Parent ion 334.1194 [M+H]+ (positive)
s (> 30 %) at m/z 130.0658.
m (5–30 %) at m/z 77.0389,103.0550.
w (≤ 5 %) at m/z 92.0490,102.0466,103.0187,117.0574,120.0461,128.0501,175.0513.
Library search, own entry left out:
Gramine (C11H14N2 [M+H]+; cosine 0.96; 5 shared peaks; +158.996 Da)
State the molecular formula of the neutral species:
C19H15N3O3
Precursor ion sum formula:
C19H16N3O3+
Tentative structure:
CN1C(=O)c2ccc(NC(=O)Cc3c[nH]c4ccccc34)cc2C1=O
Instrument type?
Bruker timsTOF Pro 2
CE:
60 eV
Collision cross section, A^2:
185.8
